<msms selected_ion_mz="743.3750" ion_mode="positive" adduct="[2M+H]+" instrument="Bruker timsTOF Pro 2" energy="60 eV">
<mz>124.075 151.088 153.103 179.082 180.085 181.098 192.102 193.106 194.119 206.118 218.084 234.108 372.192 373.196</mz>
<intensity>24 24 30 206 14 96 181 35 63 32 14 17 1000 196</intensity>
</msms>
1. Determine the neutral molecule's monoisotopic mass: 371.1845
2. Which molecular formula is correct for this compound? C20H25N3O4
3. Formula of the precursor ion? C40H51N6O8+
4. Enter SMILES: c1(OC)cc2c(cc1OC)CCN(C(=O)Cn1cnc(C(C)C)cc1=O)C2
5. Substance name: 3-[2-(6,7-dimethoxy-1,2,3,4-tetrahydroisoquinolin-2-yl)-2-oxoethyl]-6-(propan-2-yl)-3,4-dihydropyrimidin-4-one
